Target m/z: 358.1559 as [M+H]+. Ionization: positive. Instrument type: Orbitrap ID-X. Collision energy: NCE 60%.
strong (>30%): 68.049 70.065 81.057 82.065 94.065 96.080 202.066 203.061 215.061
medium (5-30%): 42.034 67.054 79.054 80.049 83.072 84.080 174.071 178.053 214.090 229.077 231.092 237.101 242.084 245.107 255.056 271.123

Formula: C19H20FN3O3
Name: Danofloxacin
Smiles: CN1CC2CC1CN2c1cc2c(cc1F)c(=O)c(C(=O)O)cn2C1CC1
